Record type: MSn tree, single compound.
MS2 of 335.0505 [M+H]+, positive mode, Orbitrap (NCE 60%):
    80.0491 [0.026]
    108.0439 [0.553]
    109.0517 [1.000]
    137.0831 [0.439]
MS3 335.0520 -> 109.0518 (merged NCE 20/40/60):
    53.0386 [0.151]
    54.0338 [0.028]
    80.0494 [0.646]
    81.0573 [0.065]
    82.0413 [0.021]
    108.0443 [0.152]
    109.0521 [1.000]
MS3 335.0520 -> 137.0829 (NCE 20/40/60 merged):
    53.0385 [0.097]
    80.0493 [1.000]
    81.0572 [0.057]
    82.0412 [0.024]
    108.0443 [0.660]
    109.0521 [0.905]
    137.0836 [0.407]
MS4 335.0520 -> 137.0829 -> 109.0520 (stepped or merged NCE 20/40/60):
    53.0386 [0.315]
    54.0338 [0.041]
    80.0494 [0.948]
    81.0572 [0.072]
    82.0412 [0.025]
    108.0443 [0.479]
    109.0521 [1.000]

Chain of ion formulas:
C15H15N2O3S2+ -(C9H8NO2S2)-> C6H7NO+
C15H15N2O3S2+ -(C7H4NO2S2)-> C8H11NO+ -(C2H4)-> C6H7NO+
FORMULA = C15H14N2O3S2
SMILES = CCOc1ccc(NS(=O)(=O)c2ccc3ncsc3c2)cc1
NAME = N-(4-ethoxyphenyl)-1,3-benzothiazole-6-sulfonamide
